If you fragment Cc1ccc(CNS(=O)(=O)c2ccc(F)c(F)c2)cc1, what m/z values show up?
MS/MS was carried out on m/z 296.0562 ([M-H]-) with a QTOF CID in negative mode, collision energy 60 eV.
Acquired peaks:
dominant: 93.014 [C6H2F-] / 113.021 [C6H3F2-]. intermediate: 63.963 [O2S-] / 73.008 [C6H-] / 87.011 / 89.003 / 129.016. minor: 64.970 [HO2S-] / 91.972.
Collision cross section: 164.8
